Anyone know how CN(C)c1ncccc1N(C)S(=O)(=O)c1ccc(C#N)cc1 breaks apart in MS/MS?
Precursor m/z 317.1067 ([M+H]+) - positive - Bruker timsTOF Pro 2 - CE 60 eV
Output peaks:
{mz:93.0576 ab:100.0; mz:107.0607 ab:46.3; mz:121.0765 ab:39.4; mz:122.0839 ab:23.8; mz:92.0498 ab:19.8; mz:119.0606 ab:19.4; mz:136.0871 ab:12.3; mz:79.0420 ab:12.1; mz:105.0576 ab:11.5; mz:120.0578 ab:8.9; mz:80.0493 ab:4.1; mz:78.0340 ab:4.0; mz:104.0499 ab:3.9; mz:109.0759 ab:3.6; mz:95.0616 ab:3.5; mz:133.0764 ab:3.3}
